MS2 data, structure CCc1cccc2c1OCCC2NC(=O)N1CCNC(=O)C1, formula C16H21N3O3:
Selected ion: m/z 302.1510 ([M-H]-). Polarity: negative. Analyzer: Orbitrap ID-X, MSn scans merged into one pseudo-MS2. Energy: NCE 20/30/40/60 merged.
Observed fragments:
strong (>30%): 121.0657 [C8H9O-]
medium (5-30%): 99.0561 [C4H7N2O-] 106.0425 [C7H6O-] 302.1519 [C16H20N3O3-]
